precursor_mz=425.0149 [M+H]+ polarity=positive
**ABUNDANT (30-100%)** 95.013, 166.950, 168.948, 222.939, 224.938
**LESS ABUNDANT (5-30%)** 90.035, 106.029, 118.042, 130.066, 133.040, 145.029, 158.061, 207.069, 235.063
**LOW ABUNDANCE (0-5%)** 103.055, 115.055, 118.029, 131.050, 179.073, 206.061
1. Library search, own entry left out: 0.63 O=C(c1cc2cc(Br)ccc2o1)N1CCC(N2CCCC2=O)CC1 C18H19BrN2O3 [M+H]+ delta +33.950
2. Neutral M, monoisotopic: 424.0059
3. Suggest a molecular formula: C20H13BrN2O4
4. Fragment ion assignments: 235.063 C15H9NO2+, 222.939 C9H4BrO2+, 207.069 C14H9NO+, 166.950 C7H4Br+, 145.029 C9H5O2+, 133.040 C7H5N2O+, 95.013 C5H3O2+, 90.035 C6H4N+
5. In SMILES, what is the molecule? O=C(Nc1cccc(NC(=O)c2cc3cccc(Br)c3o2)c1)c1ccco1
6. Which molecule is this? 7-bromo-N-[3-(furan-2-amido)phenyl]-1-benzofuran-2-carboxamide
7. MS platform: Bruker timsTOF Pro 2
8. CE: 60 eV
9. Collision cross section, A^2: 194.8
